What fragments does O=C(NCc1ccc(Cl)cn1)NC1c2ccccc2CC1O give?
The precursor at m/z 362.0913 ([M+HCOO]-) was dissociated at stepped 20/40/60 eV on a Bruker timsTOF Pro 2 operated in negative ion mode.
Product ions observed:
{m_z = 130.066, I = 38, annotation = C9H8N-; m_z = 146.061, I = 2, annotation = C9H8NO-; m_z = 148.077, I = 20, annotation = C9H10NO-; m_z = 167.002, I = 100, annotation = C7H4ClN2O-; m_z = 174.057, I = 3, annotation = C10H8NO2-; m_z = 288.090, I = 6, annotation = C15H15ClN3O-; m_z = 298.075, I = 97, annotation = C16H13ClN3O-; m_z = 316.086, I = 62, annotation = C16H15ClN3O2-}
CCS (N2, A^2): 186.2
